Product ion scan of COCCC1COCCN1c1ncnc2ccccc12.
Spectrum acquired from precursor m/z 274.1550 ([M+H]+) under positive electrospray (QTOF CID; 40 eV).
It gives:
+++ [> 30 %]: [145.077; 172.088 [C10H10N3+]]
++ [5–30 %]: [131.061 [C8H7N2+]; 128.050; 274.155 [C15H20N3O2+]]
+ [≤ 5 %]: [104.050; 129.047 [C8H5N2+]; 170.072 [C10H8N3+]]
Collision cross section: 158.7
